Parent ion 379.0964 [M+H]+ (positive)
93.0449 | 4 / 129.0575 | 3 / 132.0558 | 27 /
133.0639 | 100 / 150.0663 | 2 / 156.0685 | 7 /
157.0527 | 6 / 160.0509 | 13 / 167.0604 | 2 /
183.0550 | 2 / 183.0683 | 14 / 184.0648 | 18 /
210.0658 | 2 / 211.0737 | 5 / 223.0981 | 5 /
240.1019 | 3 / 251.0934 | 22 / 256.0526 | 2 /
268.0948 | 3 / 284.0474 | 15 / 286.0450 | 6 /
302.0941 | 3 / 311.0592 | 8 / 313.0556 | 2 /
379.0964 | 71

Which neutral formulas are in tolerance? C20H15ClN4O2 (+2.0 ppm), C17H16ClF5N2 (-8.2 ppm), C10H19ClN10S2 (-8.7 ppm); 163 CHNOPSFCl formulas within 10 ppm
Predicted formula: C20H15ClN4O2
Elucidated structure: c1(C)nnc2ccc(C(=O)Nc3ccccc3Oc3ccccc3Cl)cn12
Instrument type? Bruker timsTOF Pro 2
CE: 40 eV
CCS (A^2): 187.3
